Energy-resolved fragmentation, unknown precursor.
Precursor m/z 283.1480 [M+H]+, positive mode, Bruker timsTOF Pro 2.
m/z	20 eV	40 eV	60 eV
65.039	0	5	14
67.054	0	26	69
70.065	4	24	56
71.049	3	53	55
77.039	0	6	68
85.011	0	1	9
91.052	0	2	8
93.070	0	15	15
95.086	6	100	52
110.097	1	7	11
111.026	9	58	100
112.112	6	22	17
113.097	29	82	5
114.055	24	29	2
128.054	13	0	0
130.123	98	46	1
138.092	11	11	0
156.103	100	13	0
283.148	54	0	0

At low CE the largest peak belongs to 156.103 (C8H14NO2+); by high CE, 111.026 (C6H7S+) is largest.
{"fragments": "156.103 C8H14NO2+, 138.092 C8H12NO+, 130.123 C7H16NO+, 128.054 C6H10NS+, 114.055 C5H8NO2+, 113.097 C7H13O+, 112.112 C7H14N+, 111.026 C6H7S+", "formula": "C14H22N2O2S", "smiles": "O=C(NCCc1cccs1)N1CCCC1CCCO"}
